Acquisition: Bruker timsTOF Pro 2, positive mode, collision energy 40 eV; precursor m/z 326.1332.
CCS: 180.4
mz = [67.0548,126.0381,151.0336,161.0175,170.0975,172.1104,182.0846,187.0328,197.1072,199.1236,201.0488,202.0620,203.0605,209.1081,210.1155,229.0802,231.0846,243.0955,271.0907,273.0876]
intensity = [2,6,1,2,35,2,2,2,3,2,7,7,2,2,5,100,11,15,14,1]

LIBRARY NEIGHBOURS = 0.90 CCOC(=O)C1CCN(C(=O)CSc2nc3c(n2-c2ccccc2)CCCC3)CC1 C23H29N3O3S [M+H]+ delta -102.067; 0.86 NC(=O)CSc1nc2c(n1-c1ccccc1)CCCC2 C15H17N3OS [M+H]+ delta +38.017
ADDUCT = [M+H]+
FORMULA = C18H19N3OS
SMILES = C#CCNC(=O)CSc1nc2c(n1-c1ccccc1)CCCC2
